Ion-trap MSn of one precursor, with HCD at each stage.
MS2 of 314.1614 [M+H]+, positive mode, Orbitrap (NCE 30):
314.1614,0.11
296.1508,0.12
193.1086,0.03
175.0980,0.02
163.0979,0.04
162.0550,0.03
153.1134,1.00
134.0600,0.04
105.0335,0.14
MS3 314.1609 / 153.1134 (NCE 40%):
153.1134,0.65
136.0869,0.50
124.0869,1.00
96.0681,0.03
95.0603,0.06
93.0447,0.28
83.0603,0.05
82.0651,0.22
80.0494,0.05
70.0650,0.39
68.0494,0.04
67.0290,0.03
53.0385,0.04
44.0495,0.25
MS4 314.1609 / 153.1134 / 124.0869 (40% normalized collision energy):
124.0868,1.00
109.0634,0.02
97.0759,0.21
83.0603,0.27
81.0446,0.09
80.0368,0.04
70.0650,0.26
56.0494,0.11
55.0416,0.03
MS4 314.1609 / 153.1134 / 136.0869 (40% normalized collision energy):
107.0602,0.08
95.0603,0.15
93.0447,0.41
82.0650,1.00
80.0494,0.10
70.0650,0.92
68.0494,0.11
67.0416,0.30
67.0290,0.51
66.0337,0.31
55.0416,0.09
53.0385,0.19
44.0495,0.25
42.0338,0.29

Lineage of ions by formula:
C16H20N5O2+, minus C9H7NO2 gives C7H13N4+, minus CH3N gives C6H10N3+
C16H20N5O2+, minus C9H7NO2 gives C7H13N4+, minus H3N gives C7H10N3+
Formula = C16H19N5O2
Smiles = CN(C)c1ccnc(CNC(=O)CNC(=O)c2ccccc2)n1
